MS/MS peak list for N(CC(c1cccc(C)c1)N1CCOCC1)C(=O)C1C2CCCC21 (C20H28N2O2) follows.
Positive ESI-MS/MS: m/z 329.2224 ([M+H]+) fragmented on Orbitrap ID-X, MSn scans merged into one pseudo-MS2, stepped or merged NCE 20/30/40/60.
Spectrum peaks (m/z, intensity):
242.1540, 30 / 134.0963, 92 / 119.0729, 44 / 118.0650, 37 / 117.0698, 18 / 115.0541, 89 / 109.0647, 90 / 91.0541, 37 / 89.0385, 25 / 81.0698, 100 / 79.0541, 54 / 53.0386, 23
